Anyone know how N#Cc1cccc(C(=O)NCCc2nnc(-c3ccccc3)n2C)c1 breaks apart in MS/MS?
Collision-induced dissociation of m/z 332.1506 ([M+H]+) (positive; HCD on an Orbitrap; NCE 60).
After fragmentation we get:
56.049, 21 <C3H6N+>
68.049, 220
104.049, 75 <C7H6N+>
118.065, 144 <C8H8N+>
130.029, 46 <C8H4NO+>
131.060, 25 <C8H7N2+>
172.087, 27 <C10H10N3+>
186.103, 999 <C11H12N3+>
